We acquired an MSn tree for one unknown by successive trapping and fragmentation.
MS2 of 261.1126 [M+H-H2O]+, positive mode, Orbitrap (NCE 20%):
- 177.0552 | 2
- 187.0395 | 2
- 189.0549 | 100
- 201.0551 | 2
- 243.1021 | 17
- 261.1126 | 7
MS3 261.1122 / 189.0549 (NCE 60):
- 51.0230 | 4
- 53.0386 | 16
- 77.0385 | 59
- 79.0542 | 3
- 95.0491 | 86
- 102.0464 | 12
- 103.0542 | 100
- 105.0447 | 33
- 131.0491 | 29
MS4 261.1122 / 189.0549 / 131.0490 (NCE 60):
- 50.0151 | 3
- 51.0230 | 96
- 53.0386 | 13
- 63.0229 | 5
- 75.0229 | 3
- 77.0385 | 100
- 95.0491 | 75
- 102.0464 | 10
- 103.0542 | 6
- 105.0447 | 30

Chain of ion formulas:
C15H17O4+, minus C4H8O gives C11H9O3+, minus C2H2O2 gives C9H7O+
Top-ranked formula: C15H18O5
Q: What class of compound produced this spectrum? Phenylpropanoids and polyketides / Coumarins and derivatives
Translate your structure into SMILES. c1cc2ccc(=O)oc2c(CC(O)C(C)(C)O)c1OC
Exam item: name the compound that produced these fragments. Meranzin
List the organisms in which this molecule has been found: Murraya paniculata, Phebalium tuberculosum, Murraya gleniei, Phebalium filifolium, among others
